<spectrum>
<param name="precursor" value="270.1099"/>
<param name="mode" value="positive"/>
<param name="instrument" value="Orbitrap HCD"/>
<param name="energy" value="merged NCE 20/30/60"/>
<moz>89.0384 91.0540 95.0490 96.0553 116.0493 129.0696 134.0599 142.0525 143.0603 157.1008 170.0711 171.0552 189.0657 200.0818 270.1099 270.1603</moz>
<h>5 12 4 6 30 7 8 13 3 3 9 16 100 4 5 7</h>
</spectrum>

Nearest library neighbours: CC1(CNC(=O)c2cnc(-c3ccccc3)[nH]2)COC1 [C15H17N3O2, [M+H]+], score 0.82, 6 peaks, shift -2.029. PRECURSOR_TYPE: [M+H]+. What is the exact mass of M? 269.1025. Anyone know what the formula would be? C12H11N7O. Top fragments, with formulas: 171.0552 C10H7N2O+, 170.0711 C10H8N3+, 142.0525 C9H6N2+. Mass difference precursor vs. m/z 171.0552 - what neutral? C2H5N5. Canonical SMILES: n1n[nH]nc1CNC(=O)c1ccn(-c2ccccc2)n1.
